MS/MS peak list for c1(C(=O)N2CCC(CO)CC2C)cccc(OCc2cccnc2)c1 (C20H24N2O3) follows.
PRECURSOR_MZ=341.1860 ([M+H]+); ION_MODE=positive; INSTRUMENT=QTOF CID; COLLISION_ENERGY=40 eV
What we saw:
212.0713 999 C13H10NO2+
184.0768 225 C12H10NO+
167.0737 30 C12H9N+
166.0663 38 C12H8N+
156.0818 286 C11H10N+
129.0705 32
93.0584 148 C6H7N+
92.0506 229 C6H6N+
